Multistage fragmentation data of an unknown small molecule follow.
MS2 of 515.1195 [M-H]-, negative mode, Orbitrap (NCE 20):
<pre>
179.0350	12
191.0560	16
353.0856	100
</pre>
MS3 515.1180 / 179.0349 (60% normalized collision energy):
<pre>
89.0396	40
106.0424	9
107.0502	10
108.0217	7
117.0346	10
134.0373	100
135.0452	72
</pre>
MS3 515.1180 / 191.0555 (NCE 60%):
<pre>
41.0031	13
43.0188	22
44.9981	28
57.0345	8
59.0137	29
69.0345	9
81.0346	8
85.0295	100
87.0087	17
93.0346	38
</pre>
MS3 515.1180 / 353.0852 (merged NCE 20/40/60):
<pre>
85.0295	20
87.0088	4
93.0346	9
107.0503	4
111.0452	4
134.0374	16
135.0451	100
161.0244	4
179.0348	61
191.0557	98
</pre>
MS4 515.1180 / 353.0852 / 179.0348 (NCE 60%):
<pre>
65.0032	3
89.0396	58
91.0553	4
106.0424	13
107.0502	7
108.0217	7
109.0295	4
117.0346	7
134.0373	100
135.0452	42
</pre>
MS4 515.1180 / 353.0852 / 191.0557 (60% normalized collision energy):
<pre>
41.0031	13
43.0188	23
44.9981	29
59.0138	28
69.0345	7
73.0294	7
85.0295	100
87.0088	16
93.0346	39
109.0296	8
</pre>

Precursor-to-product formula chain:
C25H23O12-, minus C16H16O8 gives C9H7O4-
C25H23O12-, minus C18H12O6 gives C7H11O6-
C25H23O12-, minus C9H6O3 gives C16H17O9-, minus C7H10O5 gives C9H7O4-
C25H23O12-, minus C9H6O3 gives C16H17O9-, minus C9H6O3 gives C7H11O6-
What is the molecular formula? C25H24O12. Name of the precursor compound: Dicaffeoylquinic acid. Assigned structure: O=C(C=Cc1ccc(O)c(O)c1)OC1CC(O)(C(=O)O)CC(OC(=O)C=Cc2ccc(O)c(O)c2)C1O.
